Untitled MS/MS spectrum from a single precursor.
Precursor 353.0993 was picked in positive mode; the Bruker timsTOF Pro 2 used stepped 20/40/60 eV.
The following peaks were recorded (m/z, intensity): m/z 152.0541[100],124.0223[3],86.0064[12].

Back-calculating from [M+H]+, 353.0993 - 1.0073 yields a neutral mass of 352.0920 Da.
Accurate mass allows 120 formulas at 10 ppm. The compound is C16H20N2O3S2 (+1.4 ppm, 8 rings plus double bonds).
Working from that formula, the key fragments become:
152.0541 C8H10NS+, loss of C8H11NO3S
124.0223 C6H6NS+, loss of C10H15NO3S
86.0064 C3H4NS+, loss of C13H17NO3S
Record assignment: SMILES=COCc1cccc(S(=O)(=O)NC2(c3nccs3)CCCC2)c1; formula=C16H20N2O3S2
